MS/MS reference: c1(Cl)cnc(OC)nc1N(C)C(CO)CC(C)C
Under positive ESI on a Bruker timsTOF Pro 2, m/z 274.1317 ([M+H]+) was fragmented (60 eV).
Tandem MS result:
#m/e	I	assignment
73.9796	0.415
74.9875	0.190
75.9954	0.225
81.0450	0.195	C4H5N2+
87.9953	0.229
90.0110	0.764
95.0608	0.128
99.9827	0.126	C3HClN2+
101.9982	1.000	C3H3ClN2+
115.0062	0.273	C4H4ClN2+
117.0216	0.875	C4H6ClN2+
124.0511	0.149	C5H6N3O+
126.9935	0.410
142.0169	0.991	C5H5ClN3+
143.0016	0.919	C5H4ClN2O+
174.0435	0.247	C6H9ClN3O+
Ion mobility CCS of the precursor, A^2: 160.1
